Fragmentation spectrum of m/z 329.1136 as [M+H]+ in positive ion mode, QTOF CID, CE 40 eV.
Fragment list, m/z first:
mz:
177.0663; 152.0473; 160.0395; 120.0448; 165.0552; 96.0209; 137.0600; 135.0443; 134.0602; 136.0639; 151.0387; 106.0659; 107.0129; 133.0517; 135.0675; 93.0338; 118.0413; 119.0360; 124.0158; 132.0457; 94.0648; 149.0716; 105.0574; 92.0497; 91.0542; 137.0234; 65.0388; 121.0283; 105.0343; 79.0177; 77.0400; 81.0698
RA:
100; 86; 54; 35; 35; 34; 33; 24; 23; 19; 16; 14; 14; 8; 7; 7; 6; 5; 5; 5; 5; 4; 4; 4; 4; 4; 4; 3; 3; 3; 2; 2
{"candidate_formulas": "C8H18F2N8S2 (-0.2 ppm), C17H16N2O5 (+1.2 ppm), C10H21N2O8P (+8.4 ppm); 68 CHNOPSFCl formulas within 10 ppm", "formula": "C17H16N2O5", "fragments": "177.0663 C9H9N2O2+, 160.0395 C9H6NO2+, 120.0448 C7H6NO+", "smiles": "NC(=O)c1ccc(NC(=O)COc2ccc3c(c2)OCCO3)cc1", "name": "4-[2-(2,3-dihydro-1,4-benzodioxin-6-yloxy)acetamido]benzamide"}
